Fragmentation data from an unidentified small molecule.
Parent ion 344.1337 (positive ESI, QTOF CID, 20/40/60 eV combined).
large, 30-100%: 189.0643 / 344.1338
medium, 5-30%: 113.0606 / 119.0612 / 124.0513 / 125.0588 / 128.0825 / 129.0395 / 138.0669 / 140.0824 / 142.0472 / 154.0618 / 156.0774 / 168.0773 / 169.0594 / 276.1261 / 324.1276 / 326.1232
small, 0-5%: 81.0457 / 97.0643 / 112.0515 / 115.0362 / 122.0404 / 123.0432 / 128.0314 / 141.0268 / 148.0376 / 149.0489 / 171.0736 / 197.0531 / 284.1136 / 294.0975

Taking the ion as [M+H]+, the neutral mass is 344.1337 - 1.0073 = 343.1264 Da.
formula_candidates=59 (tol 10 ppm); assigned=C14H16F3N5O2; error=+2.4 ppm; rdbe=8
Interpretation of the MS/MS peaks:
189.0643 C8H8F3N2+, loss of C6H9N3O2
168.0773 C7H10N3O2+, loss of C7H7F3N2
156.0774 C6H10N3O2+, loss of C8H7F3N2
140.0824 C6H10N3O+, loss of C8H7F3N2O
128.0825 C5H10N3O+, loss of C9H7F3N2O
Q: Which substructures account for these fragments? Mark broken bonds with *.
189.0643 *Cn1nc(C(F)(F)F)c2c1CCC2
168.0773 *CC(=O)Nc1cc(OC)n(C)n1
156.0774 *C(=O)Nc1cc(OC)n(C)n1
140.0824 *CC(=O)Nc1cc(*)n(C)n1
Assigned: N-(5-methoxy-1-methyl-1H-pyrazol-3-yl)-2-[3-(trifluoromethyl)-1H,4H,5H,6H-cyclopenta[c]pyrazol-1-yl]acetamide / C14H16F3N5O2 / COc1cc(NC(=O)Cn2nc(C(F)(F)F)c3c2CCC3)nn1C
